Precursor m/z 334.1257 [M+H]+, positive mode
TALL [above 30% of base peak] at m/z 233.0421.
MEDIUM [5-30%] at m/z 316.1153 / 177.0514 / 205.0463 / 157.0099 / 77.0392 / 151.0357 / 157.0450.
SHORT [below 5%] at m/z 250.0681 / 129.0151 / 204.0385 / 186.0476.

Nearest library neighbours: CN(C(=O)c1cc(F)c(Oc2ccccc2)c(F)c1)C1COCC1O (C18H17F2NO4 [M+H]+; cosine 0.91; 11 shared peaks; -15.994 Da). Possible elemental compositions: C21H19NOS (-0.9 ppm), C12H25ClFNO4S (+2.2 ppm), C18H17F2NO3 (+2.3 ppm); 62 CHNOPSFCl formulas within 10 ppm. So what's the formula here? C18H17F2NO3. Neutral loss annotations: H2O (water) to 316.1153. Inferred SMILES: O=C(NCC1(O)CCC1)c1cc(F)c(Oc2ccccc2)c(F)c1. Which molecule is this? 3,5-difluoro-N-[(1-hydroxycyclobutyl)methyl]-4-phenoxybenzamide. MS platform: Bruker timsTOF Pro 2. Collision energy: 20/40/60 eV combined. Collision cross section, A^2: 182.7.
